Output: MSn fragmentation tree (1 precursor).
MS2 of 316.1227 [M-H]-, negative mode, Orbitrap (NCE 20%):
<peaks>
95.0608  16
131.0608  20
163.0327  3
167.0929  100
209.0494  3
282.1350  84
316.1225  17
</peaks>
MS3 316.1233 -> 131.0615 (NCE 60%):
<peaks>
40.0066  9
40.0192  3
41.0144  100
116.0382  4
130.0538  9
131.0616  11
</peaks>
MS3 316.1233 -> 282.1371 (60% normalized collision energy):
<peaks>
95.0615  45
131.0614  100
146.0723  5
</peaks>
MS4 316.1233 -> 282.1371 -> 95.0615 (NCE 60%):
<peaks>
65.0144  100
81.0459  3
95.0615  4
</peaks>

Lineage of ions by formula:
C15H18N5OS- -(H2S)-> C15H16N5O- -(C10H9N3O)-> C5H7N2-
{"formula": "C15H19N5OS", "smiles": "Cc1cccc(NC(=S)NNC(=O)Cn2nc(C)cc2C)c1"}
